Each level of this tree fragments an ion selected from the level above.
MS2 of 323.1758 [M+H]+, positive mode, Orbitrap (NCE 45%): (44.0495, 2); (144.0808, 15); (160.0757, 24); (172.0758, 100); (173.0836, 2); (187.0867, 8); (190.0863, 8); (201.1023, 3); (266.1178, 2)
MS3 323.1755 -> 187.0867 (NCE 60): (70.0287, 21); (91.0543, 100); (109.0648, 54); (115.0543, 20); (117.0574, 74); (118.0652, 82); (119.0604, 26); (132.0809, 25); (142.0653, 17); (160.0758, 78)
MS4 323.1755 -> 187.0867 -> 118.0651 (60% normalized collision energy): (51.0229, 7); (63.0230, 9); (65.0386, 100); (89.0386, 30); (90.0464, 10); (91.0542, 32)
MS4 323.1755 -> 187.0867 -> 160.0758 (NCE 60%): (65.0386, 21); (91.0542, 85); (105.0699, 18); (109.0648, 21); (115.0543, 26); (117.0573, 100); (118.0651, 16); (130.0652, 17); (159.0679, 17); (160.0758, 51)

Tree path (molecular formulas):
C20H23N2O2+ -(C9H12O)-> C11H11N2O+ -(C3H3NO)-> C8H8N+
C20H23N2O2+ -(C9H12O)-> C11H11N2O+ -(CHN)-> C10H10NO+
Question: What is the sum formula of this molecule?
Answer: C20H22N2O2
Question: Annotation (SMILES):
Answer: Cc1ccc2[nH]c(CNCCCOc3ccccc3)cc(=O)c2c1
